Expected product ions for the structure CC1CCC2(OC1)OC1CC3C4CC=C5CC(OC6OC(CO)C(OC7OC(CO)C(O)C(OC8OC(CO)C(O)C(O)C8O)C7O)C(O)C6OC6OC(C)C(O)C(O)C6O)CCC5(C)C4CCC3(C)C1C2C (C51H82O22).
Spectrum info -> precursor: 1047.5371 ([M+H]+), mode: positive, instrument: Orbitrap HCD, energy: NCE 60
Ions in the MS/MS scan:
69.034 / 12%
69.070 / 10%
71.049 / 57%
83.049 / 16%
85.029 / 100%
97.029 / 11%
157.102 / 13%
253.197 / 13%
